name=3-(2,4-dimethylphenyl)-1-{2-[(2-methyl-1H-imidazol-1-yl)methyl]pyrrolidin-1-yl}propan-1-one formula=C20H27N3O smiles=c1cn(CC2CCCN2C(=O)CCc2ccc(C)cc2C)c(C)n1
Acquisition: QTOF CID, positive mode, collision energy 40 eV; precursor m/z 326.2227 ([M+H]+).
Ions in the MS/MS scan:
low: [126.092 [C7H12NO+] 91.055 [C7H7+]]
mid: [84.081 [C5H10N+]]
high: [244.171 [C16H22NO+] 119.086 [C9H11+]]
CCS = 170.9
